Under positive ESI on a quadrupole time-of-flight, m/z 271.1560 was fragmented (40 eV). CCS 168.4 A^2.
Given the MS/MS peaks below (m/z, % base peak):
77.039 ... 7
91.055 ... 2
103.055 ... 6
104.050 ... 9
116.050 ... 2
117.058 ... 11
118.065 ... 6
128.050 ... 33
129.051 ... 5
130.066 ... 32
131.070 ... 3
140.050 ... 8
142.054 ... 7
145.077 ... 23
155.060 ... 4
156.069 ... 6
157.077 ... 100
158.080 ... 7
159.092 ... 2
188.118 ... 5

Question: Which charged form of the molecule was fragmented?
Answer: [M+H]+
Question: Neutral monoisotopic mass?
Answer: 270.1481
Question: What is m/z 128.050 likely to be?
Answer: C9H6N+
Question: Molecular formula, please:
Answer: C15H18N4O
Question: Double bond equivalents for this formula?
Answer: 9
Question: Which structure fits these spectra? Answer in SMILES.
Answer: CN(Cc1cnn(-c2ccccc2)c1)C(=O)NC1CC1
